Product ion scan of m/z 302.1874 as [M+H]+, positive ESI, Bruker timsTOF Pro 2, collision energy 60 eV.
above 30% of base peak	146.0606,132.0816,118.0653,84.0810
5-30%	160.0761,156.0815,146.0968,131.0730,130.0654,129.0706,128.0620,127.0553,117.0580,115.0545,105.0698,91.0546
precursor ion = C17H24N3O2+
formula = C17H23N3O2
rdbe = 8
groups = amide; lactam; primary amine; benzene ring; piperidine
smiles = NC1CCCN(C(=O)CCCc2ccc3c(c2)CC(=O)N3)C1
